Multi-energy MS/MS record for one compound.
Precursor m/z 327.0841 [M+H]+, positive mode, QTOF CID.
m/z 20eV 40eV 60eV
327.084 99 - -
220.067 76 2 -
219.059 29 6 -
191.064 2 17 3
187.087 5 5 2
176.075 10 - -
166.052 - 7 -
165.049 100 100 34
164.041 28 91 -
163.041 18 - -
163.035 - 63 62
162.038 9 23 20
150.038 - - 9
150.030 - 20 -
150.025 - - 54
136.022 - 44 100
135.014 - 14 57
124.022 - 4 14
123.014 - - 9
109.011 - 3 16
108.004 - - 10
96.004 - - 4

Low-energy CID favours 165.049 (C8H9N2S+), whereas high-energy CID favours 136.022 (C7H6NS+).
Fragments: 220.067 C11H12N2OS+, 219.059 C11H11N2OS+, 191.064 C10H11N2S+, 165.049 C8H9N2S+, 164.041 C8H8N2S+, 163.041 C6H11O3S+, 150.025 C7H6N2S+, 136.022 C7H6NS+
Formula: C14H18N2O3S2
Smiles: CCCS(=O)(=O)C(C)C(=O)N(C)c1nc2ccccc2s1
